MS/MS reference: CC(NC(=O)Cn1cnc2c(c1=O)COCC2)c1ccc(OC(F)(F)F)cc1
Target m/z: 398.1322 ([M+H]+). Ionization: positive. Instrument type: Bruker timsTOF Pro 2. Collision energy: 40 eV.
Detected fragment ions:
189.0528 1000,
368.1220 574,
153.0663 545,
123.0561 236,
180.0773 223,
398.1325 166,
103.0546 92,
210.0880 60,
135.0556 25,
165.0672 23
